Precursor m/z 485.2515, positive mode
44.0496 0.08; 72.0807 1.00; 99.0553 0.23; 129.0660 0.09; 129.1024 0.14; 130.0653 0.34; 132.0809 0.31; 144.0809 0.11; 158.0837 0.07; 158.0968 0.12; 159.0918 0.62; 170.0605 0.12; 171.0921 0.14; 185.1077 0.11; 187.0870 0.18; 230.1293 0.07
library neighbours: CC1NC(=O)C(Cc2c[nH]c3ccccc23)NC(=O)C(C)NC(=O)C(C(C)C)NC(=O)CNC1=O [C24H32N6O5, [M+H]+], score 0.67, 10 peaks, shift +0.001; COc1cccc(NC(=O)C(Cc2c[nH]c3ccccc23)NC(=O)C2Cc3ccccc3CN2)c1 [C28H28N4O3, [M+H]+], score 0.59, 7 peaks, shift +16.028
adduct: [M+H]+
candidate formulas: C24H32N6O5 (+1.7 ppm), C22H34F2N6O2S (+2.1 ppm), C23H37ClN4O5 (-2.1 ppm), C15H34F5N8O2P (-4.2 ppm); 92 CHNOPSFCl formulas within 5 ppm
formula: C24H32N6O5
precursor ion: C24H33N6O5+
diagnostic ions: 159.0918 = tryptophan immonium; 130.0653 = indolylmethyl (quinolinium); 72.0807 = valine immonium
class: Carboxylic acids and derivatives / Amino acids, peptides, and analogues
smiles: CC1NC(=O)CNC(=O)C(C(C)C)NC(=O)C(C)NC(=O)C(Cc2c[nH]c3ccccc23)NC1=O
instrument: Orbitrap ID-X
collision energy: NCE 60%
